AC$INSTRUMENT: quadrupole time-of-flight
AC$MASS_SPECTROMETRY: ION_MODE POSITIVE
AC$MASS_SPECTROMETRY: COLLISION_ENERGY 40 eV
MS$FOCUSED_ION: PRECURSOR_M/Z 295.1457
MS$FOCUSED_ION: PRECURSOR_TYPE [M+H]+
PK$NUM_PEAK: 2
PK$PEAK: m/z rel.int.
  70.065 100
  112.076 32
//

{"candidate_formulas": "C15H19FN2O3 (+1.5 ppm), C11H18N8S (+3.1 ppm), C14H24ClFO3 (-4.7 ppm), C10H19F5N2O2 (+6.0 ppm); 26 CHNOPSFCl formulas within 10 ppm", "formula": "C15H19FN2O3", "fragments": "112.076 C6H10NO+, 70.065 C4H8N+", "smiles": "CC(=O)N1CCCC1C(=O)NCCOc1cccc(F)c1", "name": "1-acetyl-N-[2-(3-fluorophenoxy)ethyl]pyrrolidine-2-carboxamide"}
